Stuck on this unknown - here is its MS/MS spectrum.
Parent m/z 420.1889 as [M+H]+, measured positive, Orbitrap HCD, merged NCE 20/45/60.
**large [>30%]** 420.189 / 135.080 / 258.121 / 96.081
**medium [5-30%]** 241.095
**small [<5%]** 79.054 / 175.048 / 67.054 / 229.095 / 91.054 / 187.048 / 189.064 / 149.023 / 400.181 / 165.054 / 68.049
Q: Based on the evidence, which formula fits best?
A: C22H24F3N3O2
Q: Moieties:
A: amide, methoxy, aniline nitrogen, benzene ring, pyridine, pyrrolidine, trifluoromethyl
Q: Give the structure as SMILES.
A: COc1ccc(CC(=O)N2CCC3CN(c4ccc(C(F)(F)F)cn4)CC32)cc1C
